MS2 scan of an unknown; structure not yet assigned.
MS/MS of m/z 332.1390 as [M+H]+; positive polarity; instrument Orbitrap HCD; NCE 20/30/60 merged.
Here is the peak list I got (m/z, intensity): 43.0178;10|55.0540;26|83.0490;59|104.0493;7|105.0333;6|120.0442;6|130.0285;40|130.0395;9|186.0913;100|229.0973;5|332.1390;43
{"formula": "C20H17N3O2", "smiles": "Cc1oc(-c2ccccc2)nc1CCNC(=O)c1cccc(C#N)c1"}
